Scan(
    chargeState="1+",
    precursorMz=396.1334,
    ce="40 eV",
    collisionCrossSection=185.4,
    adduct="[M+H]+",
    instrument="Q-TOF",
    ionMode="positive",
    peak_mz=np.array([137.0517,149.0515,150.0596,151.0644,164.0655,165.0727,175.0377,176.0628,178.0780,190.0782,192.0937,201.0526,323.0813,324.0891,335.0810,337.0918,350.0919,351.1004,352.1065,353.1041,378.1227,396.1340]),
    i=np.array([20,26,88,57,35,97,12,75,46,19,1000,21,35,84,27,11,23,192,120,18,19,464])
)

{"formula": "C19H17F4N3O2", "smiles": "Cn1c(N2CCOC(c3cccc(OC(F)(F)F)c3)C2)nc2ccc(F)cc21"}
